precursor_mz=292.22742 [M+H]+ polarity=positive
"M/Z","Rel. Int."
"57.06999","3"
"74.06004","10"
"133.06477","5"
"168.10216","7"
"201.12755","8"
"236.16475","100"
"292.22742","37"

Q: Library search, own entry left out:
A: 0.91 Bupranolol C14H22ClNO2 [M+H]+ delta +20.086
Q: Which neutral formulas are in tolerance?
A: C18H29NO2 (+1.1 ppm), C11H29N7S (-1.3 ppm), C15H30FNO3 (-2.8 ppm), C13H30ClN5 (+4.0 ppm)
Q: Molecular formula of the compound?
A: C18H29NO2
Q: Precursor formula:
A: C18H30NO2+
Q: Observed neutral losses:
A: C4H8 (butene) to 236.16475
Q: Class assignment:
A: Benzenoids / Phenol ethers
Q: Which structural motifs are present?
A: alcohol; secondary amine; benzene ring
Q: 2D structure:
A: CC(C)(C)NCC(O)COc1ccccc1C1CCCC1
Q: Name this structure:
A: penbutolol
Q: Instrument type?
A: Orbitrap ID-X
Q: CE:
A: 20% (normalized)
